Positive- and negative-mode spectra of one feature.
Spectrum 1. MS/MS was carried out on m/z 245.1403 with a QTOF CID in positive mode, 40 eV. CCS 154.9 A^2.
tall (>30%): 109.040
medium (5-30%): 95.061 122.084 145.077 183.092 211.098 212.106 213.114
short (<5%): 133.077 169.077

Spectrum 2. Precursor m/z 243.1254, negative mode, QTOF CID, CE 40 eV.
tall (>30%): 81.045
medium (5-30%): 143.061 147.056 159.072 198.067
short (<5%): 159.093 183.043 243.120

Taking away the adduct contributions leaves 244.1330 from 245.1403 as [M+H]+; 244.1327 from 243.1254 as [M-H]-.
What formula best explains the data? C13H16N4O. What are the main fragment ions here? from the [M+H]+ precursor, 212.106 C12H12N4+; 211.098 C12H11N4+; 145.077 C9H9N2+; 122.084 C7H10N2+; 109.040 C5H5N2O+. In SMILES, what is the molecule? Cc1cc(C(=O)Nc2ccccc2N(C)C)[nH]n1. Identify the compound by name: N-[2-(dimethylamino)phenyl]-3-methyl-1H-pyrazole-5-carboxamide.
